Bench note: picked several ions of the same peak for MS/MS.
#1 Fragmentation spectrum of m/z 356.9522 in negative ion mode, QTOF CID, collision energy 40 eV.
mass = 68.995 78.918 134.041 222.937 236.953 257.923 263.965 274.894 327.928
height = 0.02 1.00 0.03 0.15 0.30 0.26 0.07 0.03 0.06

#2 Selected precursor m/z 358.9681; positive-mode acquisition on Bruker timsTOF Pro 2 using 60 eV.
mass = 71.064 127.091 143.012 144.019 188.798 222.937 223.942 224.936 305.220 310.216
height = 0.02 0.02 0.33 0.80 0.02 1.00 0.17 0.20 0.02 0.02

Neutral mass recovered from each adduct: 357.9595 from 356.9522 as [M-H]-; 357.9608 from 358.9681 as [M+H]+.
1. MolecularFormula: C10H10BrF3N2O2S
2. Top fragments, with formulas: from the [M+H]+ precursor, 222.937 C7H3BrF3+; 144.019 C7H3F3+
3. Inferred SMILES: O=S(=O)(NC1CNC1)c1ccc(Br)cc1C(F)(F)F
